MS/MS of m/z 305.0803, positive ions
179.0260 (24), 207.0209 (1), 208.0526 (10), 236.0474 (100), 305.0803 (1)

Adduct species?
[M+H]+
neutral_monoisotopic_mass:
304.0727
Candidate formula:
C14H13ClN4O2
Write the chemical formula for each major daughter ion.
236.0474 C12H11ClNO2+; 208.0526 C11H11ClNO+; 179.0260 C10H8ClO+
Identify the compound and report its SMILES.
COc1ccc(-c2ccc(CNn3cnnc3)o2)cc1Cl
Exam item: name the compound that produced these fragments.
N-[[5-(3-chloro-4-methoxyphenyl)furan-2-yl]methyl]-1,2,4-triazol-4-amine
Instrument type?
Orbitrap ID-X
CE:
NCE 15%
